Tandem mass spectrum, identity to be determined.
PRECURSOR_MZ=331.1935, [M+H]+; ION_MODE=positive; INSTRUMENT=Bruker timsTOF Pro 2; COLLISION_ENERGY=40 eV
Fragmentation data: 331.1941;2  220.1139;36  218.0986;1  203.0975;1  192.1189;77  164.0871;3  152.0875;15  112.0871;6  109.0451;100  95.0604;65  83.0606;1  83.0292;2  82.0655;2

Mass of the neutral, [M+H]+ basis: 331.1935 - 1.0073 = 330.1862 Da
Neutral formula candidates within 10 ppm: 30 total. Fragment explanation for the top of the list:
C15H24F2N4O2 -1.5 ppm, 88%
C18H23FN4O +1.9 ppm, 100%
C11H20F2N10 +6.6 ppm, 88%
We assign C18H23FN4O, which fits the MS/MS peaks best (+1.9 ppm; RDBE = 9).
Fragment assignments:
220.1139 C13H15FNO+, loss of C5H9N3
192.1189 C12H15FN+, loss of C6H9N3O
152.0875 C9H11FN+, loss of C9H13N3O
112.0871 C5H10N3+, loss of C13H14FNO
109.0451 C7H6F+, loss of C11H18N4O; fluorobenzyl
95.0604 C5H7N2+, loss of C13H17FN2O
Substructures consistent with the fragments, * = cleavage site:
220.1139 *C(=O)C1CCCN(Cc2cccc(F)c2)C1
192.1189 *C1CCCN(Cc2cccc(F)c2)C1
112.0871 *NCc1nccn1C
109.0451 *Cc1cccc(F)c1
On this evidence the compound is 1-[(3-fluorophenyl)methyl]-N-[(1-methyl-1H-imidazol-2-yl)methyl]piperidine-3-carboxamide (C18H23FN4O), SMILES Cn1ccnc1CNC(=O)C1CCCN(Cc2cccc(F)c2)C1.
